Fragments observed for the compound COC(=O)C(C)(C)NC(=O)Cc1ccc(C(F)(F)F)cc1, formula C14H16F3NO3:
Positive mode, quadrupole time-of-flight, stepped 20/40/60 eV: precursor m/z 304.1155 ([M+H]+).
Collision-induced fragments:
304.115 [3] (C14H17F3NO3+) | 272.090 [7] (C13H13F3NO2+) | 244.095 [48] (C12H13F3NO+) | 159.042 [100] (C8H6F3+) | 139.036 [4] (C8H5F2+) | 119.030 [5] | 118.087 [55] (C5H12NO2+) | 109.046 [36] | 101.060 [3] (C5H9O2+) | 73.065 [3] (C4H9O+).
Ion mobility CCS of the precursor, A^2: 164.5
